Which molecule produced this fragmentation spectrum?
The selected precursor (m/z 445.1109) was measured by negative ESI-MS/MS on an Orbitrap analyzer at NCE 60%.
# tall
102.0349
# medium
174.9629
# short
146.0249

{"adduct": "[M-H]-", "formula": "C21H23ClN4O3S", "smiles": "O=c1c2ccccc2c(CNS(=O)(=O)c2cccc(Cl)c2)nn1CCN1CCCC1"}
